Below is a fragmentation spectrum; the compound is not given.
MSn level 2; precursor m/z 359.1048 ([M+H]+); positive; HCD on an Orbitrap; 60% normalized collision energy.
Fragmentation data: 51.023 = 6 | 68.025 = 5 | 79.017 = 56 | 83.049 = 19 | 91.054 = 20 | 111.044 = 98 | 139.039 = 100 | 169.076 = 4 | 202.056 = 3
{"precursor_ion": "C18H19N2O4S+", "fragments": "139.039 C7H7O3+; 111.044 C6H7O2+; 91.054 C7H7+; 83.049 C5H7O+; 79.017 C5H3O+", "diagnostic_ions": "91.054 = benzyl/tropylium", "formula": "C18H18N2O4S", "smiles": "COC(=O)c1ccc(CSc2ncc(CO)n2Cc2ccccc2)o1"}
